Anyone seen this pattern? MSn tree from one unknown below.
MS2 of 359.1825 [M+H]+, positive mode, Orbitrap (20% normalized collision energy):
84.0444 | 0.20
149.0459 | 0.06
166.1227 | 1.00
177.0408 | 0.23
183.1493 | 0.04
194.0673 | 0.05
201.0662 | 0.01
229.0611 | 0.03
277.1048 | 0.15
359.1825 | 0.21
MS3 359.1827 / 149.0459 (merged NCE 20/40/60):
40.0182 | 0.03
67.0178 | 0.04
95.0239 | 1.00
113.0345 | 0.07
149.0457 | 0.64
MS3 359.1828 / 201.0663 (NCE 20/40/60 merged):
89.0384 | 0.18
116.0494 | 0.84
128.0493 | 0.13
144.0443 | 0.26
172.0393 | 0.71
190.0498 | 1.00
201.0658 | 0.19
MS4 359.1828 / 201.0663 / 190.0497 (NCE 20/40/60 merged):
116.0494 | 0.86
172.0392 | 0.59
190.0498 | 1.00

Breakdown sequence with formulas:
C17H23N6O3+, minus C11H18N2O2 gives C6H5N4O+
FORMULA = C17H22N6O3
SMILES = O=C(Cn1ncn2nccc2c1=O)NC1CC(=O)N(C2CCCCC2)C1
